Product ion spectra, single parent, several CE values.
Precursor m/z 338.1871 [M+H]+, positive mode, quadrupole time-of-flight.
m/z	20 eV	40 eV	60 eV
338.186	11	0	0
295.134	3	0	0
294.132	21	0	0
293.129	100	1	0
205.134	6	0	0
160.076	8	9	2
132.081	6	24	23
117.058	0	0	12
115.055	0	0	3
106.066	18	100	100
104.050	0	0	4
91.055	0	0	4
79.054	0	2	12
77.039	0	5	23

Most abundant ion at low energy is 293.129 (C18H17N2O2+); at high energy it is 106.066 (C7H8N+).
{"fragments": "293.129 C18H17N2O2+, 132.081 C9H10N+, 117.058 C8H7N+, 106.066 C7H8N+, 79.054 C6H7+, 77.039 C6H5+", "formula": "C20H23N3O2", "name": "N,N-dimethyl-2-{2-[(2-oxo-1-phenylpyrrolidin-3-yl)amino]phenyl}acetamide", "smiles": "CN(C)C(=O)Cc1ccccc1NC1CCN(c2ccccc2)C1=O"}
